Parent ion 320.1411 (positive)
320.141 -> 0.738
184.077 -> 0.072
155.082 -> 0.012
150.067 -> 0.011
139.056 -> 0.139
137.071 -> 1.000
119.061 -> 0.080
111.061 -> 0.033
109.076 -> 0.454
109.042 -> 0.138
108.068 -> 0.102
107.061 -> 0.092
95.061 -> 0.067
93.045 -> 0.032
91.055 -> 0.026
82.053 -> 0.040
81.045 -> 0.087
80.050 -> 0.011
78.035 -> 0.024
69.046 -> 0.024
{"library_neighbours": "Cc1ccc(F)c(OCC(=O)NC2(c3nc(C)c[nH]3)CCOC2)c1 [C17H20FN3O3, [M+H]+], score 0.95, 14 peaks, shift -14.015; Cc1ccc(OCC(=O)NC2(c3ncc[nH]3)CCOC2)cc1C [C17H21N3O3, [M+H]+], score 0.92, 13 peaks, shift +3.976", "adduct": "[M+H]+", "formula": "C16H18FN3O3", "fragments": "139.056 C8H8FO+; 137.071 C7H9N2O+; 109.076 C6H9N2+; 108.068 C6H8N2+; 107.061 C6H7N2+", "smiles": "Cc1ccc(F)c(OCC(=O)NC2(c3ncc[nH]3)CCOC2)c1", "instrument": "Bruker timsTOF Pro 2", "collision_energy": "stepped 20/40/60 eV", "ccs": "173.9"}
